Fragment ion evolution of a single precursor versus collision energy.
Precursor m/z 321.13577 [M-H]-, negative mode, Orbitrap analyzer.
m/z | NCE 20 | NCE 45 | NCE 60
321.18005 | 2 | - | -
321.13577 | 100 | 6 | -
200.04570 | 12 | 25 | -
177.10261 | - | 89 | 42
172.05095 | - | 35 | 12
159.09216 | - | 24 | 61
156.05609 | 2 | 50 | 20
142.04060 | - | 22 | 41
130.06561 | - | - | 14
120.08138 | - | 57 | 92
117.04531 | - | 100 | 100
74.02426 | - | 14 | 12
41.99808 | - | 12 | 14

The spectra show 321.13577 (C18H17N4O2-) as the strongest signal at low energy, with 117.04531 (C7H5N2-) taking its place at high energy.
Question: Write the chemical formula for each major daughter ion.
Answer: 200.04570 C10H6N3O2-, 177.10261 C10H13N2O-, 172.05095 C9H6N3O-, 159.09216 C10H11N2-, 156.05609 C9H6N3-, 142.04060 C8H4N3-, 130.06561 C9H8N-, 120.08138 C8H10N-
Question: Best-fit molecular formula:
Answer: C18H18N4O2
Question: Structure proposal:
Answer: N(C(=O)CNC(=O)c1ccc2[nH]ncc2c1)c1c(C)cccc1C
